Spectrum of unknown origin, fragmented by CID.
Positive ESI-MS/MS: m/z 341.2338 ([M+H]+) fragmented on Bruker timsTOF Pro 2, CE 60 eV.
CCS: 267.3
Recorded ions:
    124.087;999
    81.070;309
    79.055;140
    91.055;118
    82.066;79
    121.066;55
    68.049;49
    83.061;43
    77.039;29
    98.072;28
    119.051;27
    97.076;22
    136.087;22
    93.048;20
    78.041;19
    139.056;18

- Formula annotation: C20H28N4O
- Resolved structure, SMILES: Cc1cccc(OC2CCCCC2NCc2nnc(C3CC3)n2C)c1
